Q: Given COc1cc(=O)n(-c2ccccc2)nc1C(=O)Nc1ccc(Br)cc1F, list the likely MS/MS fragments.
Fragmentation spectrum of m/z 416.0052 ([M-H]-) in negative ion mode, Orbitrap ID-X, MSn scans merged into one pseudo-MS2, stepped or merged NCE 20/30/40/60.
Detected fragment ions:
416.0046 9 C18H12BrFN3O3-
201.0661 78 C11H9N2O2-
174.0554 3
82.0296 17
78.9185 3 Br-
52.0191 4
50.0034 100
40.0191 19
